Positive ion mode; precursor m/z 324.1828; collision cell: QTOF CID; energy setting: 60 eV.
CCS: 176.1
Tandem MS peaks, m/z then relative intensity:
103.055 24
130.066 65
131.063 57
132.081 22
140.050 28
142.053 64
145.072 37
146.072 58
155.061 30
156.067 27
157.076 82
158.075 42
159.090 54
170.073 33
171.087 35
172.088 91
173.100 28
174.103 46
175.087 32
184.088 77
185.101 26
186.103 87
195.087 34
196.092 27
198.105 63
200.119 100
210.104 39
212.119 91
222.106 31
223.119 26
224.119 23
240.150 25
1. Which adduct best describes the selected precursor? [M+H]+
2. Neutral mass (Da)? 323.1746
3. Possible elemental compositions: C18H21N5O (+2.8 ppm), C16H31Cl2NO (-8.5 ppm), C12H26ClN5O3 (+9.6 ppm); 21 CHNOPSFCl formulas within 10 ppm
4. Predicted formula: C18H21N5O
5. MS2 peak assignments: 212.119 C13H14N3+, 200.119 C12H14N3+, 186.103 C11H12N3+, 184.088 C11H10N3+, 172.088 C10H10N3+, 157.076 C10H9N2+, 142.053 C9H6N2+, 130.066 C9H8N+
6. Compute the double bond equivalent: 11
7. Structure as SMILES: Cc1noc(C2CCCN(c3nc4c(cc3C#N)CCCC4)C2)n1
